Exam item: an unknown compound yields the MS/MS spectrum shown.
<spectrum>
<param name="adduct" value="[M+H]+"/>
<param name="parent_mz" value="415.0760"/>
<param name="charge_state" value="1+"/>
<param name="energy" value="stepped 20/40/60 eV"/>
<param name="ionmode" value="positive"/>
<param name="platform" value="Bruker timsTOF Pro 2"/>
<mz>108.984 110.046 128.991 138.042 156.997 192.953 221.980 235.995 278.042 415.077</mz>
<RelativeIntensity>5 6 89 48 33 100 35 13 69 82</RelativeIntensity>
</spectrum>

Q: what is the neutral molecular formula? C15H16ClFN6O3S. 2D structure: CC(C)CC(NS(=O)(=O)c1ccc(F)c(Cl)c1)c1nc(-c2nnc[nH]2)no1.
